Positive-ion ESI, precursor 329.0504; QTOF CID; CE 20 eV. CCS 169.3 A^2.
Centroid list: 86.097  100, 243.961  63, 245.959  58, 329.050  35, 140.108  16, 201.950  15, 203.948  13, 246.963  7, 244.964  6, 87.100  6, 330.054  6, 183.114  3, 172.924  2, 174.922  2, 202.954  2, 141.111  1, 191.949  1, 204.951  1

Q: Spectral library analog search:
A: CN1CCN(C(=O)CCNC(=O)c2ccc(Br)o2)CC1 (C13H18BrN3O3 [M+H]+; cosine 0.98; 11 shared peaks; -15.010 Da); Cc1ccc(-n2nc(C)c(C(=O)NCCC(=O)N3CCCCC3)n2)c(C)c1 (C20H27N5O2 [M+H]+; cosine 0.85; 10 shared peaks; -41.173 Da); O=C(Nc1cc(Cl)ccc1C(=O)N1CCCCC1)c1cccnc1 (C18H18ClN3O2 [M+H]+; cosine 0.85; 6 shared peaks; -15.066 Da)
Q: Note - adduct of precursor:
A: [M+H]+
Q: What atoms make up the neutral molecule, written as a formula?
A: C13H17BrN2O3
Q: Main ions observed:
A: 243.961 C8H7BrNO3+, 140.108 C8H14NO+, 86.097 C5H12N+
Q: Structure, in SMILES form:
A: O=C(NCCC(=O)N1CCCCC1)c1ccc(Br)o1
